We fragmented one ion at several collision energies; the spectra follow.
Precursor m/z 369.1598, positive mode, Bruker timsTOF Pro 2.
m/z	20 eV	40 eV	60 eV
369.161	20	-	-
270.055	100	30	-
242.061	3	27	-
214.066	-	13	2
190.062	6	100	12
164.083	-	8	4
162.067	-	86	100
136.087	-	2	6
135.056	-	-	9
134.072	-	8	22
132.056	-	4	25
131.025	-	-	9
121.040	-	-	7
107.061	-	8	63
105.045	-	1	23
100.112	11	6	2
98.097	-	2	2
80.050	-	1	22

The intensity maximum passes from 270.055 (C10H12N3O4S+) at low energy to 162.067 (C8H8N3O+) at high energy.
Question: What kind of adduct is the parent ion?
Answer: [M+H]+
Question: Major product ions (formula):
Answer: 270.055 C10H12N3O4S+; 242.061 C9H12N3O3S+; 190.062 C9H8N3O2+; 162.067 C8H8N3O+; 134.072 C7H8N3+; 132.056 C7H6N3+; 107.061 C6H7N2+; 105.045 C6H5N2+
Question: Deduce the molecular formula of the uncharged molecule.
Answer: C16H24N4O4S
Question: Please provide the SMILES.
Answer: C=C(C)CN(CC)C(=O)Cn1cnc2c(c1=O)CCN(S(C)(=O)=O)C2
